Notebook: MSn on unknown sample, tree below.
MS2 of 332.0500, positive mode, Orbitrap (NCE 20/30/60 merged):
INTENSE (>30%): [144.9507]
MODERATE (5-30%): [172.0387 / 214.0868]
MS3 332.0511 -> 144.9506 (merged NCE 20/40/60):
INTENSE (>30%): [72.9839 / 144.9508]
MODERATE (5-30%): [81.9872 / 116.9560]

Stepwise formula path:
C17H15ClNO2S+ -(C12H13NO)-> C5H2ClOS+
{"adduct": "[M+H-H2O]+", "formula": "C17H16ClNO3S", "smiles": "CC(C)N1C(=O)C(O)(CC(=O)c2ccc(Cl)s2)c2ccccc21"}
